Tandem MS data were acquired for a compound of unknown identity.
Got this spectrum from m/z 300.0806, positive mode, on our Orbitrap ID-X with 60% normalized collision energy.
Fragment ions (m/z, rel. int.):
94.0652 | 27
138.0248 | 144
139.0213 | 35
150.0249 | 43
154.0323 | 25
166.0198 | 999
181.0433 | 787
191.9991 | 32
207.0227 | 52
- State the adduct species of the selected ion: [M+H]+
- neutral_monoisotopic_mass: 299.0728
- Parent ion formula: C15H14N3O2S+
- Peak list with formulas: 181.0433 C8H9N2OS+; 166.0198 C7H6N2OS+; 138.0248 C6H6N2S+
- Calculated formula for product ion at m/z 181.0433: C8H9N2OS+
- The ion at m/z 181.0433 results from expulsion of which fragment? C7H5NO
- Formula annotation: C15H13N3O2S
- Sum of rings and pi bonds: 11
- Likely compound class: Benzene and substituted derivatives / N-phenylureas
- List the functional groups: methoxy, urea, benzene ring, thiazole
- Compound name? Frentizole
- Putative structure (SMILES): N(C(=O)Nc1nc2ccc(OC)cc2s1)c1ccccc1
